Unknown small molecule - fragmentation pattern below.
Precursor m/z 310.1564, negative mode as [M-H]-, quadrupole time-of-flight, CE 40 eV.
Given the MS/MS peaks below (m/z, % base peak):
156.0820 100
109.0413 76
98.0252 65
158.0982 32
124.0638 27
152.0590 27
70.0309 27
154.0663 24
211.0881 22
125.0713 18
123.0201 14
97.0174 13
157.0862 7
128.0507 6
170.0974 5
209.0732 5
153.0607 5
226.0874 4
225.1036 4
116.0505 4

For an [M-H]- ion, the uncharged species has mass 310.1564 + 1.0073 = 311.1637 Da.
At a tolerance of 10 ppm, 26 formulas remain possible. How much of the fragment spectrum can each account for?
C9H23FN7O2P +0.6 ppm, 96%
C18H21N3O2 +1.0 ppm, 99%
C8H19F2N9O2 +2.2 ppm, 96%
C15H22FN3O3 -2.7 ppm, 89%
Result: C18H21N3O2 explains the most MS/MS signal at +1.0 ppm, RDBE 10.
Explaining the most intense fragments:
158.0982 C11H12N-, loss of C7H8N2O2
156.0820 C11H10N-, loss of C7H10N2O2
154.0663 C11H8N-, loss of C7H12N2O2
152.0590 C7H8N2O2-, loss of C11H12N
124.0638 C6H8N2O-, loss of C12H12NO
109.0413 C5H5N2O-, loss of C13H15NO
70.0309 C3H4NO-, loss of C15H16N2O
Proposed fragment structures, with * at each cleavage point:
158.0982 *N1Cc2ccccc2C2(CC2)C1
156.0820 *N1Cc2ccccc2C2(CC2)C1
152.0590 *C(=O)Nc1c(CC)noc1C
124.0638 *Nc1c(CC)noc1C
Verdict: CCc1noc(C)c1NC(=O)N1Cc2ccccc2C2(CC2)C1 (formula C18H21N3O2).
